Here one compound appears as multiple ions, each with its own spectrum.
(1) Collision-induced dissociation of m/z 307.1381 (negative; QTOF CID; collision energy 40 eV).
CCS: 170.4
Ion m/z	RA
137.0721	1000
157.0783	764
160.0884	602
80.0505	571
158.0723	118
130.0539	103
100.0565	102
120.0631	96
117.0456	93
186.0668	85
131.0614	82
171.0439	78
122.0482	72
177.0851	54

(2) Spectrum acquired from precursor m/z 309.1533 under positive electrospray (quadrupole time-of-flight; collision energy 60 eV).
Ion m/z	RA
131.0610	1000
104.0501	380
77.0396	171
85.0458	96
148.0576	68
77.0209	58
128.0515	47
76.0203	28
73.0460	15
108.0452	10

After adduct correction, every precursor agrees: 308.1454 from 307.1381 as [M-H]-, 308.1460 from 309.1533 as [M+H]+.
Q: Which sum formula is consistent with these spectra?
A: C15H18F2N4O
Q: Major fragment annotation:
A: from the [M+H]+ precursor, 148.0576 C6H8F2NO+; 131.0610 C5H8FN2O+; 128.0515 C6H7FNO+; 85.0458 C5H6F+; 77.0209 C3H3F2+
Q: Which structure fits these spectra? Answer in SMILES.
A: [nH]1c(CN(C)C(=O)N2CCC(F)(F)CC2)nc2ccccc12
